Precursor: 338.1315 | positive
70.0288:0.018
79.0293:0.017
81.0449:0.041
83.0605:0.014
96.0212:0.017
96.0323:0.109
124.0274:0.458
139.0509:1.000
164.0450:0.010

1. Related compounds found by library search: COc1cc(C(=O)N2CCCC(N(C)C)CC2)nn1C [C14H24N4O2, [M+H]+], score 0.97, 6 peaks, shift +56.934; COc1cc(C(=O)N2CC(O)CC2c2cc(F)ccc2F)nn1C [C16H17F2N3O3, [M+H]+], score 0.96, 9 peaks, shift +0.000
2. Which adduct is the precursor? [M+H]+
3. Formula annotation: C16H17F2N3O3
4. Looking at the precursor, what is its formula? C16H18F2N3O3+
5. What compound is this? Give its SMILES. C1(O)CC(c2ccc(F)c(F)c2)N(C(=O)c2cc(OC)n(C)n2)C1
6. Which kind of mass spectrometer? Bruker timsTOF Pro 2
7. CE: 60 eV
8. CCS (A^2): 172.6
